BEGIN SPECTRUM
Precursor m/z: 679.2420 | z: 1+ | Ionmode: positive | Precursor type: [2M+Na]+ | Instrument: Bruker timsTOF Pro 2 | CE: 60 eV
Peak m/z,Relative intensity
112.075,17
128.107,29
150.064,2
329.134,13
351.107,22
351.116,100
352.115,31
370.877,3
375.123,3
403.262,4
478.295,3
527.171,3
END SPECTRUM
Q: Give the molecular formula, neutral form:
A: C15H21FN2O3S
Q: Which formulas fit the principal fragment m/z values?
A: 128.107 C7H14NO+; 112.075 C6H10NO+
Q: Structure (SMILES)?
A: C1C(NC)CCCN1C(=O)C(C)S(=O)(=O)c1ccc(F)cc1
